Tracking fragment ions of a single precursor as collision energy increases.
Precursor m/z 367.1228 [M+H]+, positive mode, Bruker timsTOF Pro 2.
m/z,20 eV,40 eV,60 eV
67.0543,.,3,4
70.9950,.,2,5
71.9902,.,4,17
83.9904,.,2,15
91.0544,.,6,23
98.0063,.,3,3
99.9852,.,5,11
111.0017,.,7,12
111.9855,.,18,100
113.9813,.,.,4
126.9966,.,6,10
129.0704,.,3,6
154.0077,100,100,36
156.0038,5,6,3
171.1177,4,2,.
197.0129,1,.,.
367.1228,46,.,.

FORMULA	C19H18N4O2S
SMILES	O=C(NC1CC2CC1CC2c1ccccc1)c1nnc(-c2cscn2)o1
